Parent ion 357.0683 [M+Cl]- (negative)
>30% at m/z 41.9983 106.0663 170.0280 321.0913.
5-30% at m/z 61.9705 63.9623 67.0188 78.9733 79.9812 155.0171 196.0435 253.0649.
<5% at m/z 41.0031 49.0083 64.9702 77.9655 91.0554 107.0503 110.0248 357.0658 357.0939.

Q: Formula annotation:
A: C15H18N2O4S
Q: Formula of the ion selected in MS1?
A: C15H18ClN2O4S-
Q: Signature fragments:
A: 41.9983 = cyanate
Q: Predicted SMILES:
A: Cc1ccc(S(=O)(=O)NCCCNC(=O)c2ccco2)cc1
Q: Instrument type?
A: Orbitrap ID-X, MSn scans merged into one pseudo-MS2
Q: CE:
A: stepped or merged NCE 15/20/40/60
